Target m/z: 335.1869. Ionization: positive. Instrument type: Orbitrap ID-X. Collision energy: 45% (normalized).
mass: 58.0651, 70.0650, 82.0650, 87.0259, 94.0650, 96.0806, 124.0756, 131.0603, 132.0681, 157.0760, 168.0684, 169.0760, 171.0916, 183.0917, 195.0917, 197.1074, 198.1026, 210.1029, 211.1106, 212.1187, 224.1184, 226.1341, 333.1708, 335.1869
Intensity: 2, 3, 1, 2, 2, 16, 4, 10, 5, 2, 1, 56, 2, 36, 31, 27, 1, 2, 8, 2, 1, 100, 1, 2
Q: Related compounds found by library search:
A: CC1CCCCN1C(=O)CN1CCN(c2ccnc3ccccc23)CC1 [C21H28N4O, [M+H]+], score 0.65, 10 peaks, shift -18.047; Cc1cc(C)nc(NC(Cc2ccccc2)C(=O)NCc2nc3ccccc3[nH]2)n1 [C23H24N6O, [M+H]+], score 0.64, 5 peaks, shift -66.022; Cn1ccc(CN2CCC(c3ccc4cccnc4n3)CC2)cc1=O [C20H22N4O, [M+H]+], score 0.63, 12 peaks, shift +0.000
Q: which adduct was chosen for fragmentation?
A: [M+H]+
Q: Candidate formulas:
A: C20H22N4O (+0.8 ppm), C16H27FO6 (+1.4 ppm), C9H25ClF2N8O (-3.5 ppm), C10H23FN10S (-4.7 ppm); 17 CHNOPSFCl formulas within 5 ppm
Q: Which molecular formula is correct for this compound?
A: C20H22N4O
Q: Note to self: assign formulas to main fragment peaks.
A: 226.1341 C14H16N3+; 197.1074 C13H13N2+; 195.0917 C13H11N2+; 183.0917 C12H11N2+; 169.0760 C11H9N2+; 132.0681 C8H8N2+; 131.0603 C8H7N2+; 96.0806 C6H10N+
Q: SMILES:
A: c1cnc2nc(C3CCN(Cc4cc(C5CC5)on4)CC3)ccc2c1
